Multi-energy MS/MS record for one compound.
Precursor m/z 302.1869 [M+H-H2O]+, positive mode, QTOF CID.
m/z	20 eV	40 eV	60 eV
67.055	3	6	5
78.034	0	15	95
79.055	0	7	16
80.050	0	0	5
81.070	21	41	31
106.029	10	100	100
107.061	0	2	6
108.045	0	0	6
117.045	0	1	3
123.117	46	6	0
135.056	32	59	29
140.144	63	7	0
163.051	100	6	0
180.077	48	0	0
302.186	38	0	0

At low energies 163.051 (C8H7N2O2+) dominates the spectrum; 106.029 (C6H4NO+) does so at high energies.
FRAGMENTS	180.077 C8H10N3O2+, 163.051 C8H7N2O2+, 140.144 C9H18N+, 135.056 C7H7N2O+, 123.117 C9H15+, 106.029 C6H4NO+, 81.070 C6H9+, 79.055 C6H7+
FORMULA	C17H25N3O3
SMILES	CC(O)(CNC(=O)CNC(=O)c1cccnc1)C1CCCCC1
